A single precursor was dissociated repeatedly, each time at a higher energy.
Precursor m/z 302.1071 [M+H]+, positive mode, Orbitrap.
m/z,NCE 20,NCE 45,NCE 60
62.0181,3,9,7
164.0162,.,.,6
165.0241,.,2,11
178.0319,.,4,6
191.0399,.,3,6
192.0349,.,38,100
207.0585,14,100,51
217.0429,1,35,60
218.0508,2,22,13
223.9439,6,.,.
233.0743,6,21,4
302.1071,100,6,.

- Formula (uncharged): C14H15N5OS
- What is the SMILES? COc1ccc(C)c2sc(N3CC(n4nccn4)C3)nc12
